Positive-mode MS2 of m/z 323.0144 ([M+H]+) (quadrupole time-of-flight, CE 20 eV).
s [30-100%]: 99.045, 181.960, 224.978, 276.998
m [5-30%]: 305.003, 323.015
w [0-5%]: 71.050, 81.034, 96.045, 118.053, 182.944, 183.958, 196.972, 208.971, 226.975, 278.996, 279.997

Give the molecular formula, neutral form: C12H11BrN4O2
What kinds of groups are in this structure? carboxylic acid; benzene ring; aryl bromide
Write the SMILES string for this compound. O=C(O)C(C1CC1)n1nnc(-c2ccc(Br)cc2)n1
